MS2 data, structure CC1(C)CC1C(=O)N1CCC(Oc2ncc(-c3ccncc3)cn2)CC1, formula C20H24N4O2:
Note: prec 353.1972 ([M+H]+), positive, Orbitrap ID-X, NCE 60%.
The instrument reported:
174.0662  100 [C9H8N3O+]
146.0711  37 [C8H8N3+]
119.0601  7 [C7H7N2+]
110.0598  3 [C6H8NO+]
105.0696  4
104.0491  4 [C7H6N+]
97.0644  97 [C6H9O+]
84.0804  14 [C5H10N+]
79.0539  4 [C6H7+]
69.0695  13 [C5H9+]
67.0538  8 [C5H7+]
55.0176  3 [C3H3O+]
43.0176  3 [C2H3O+]
41.0384  4 [C3H5+]
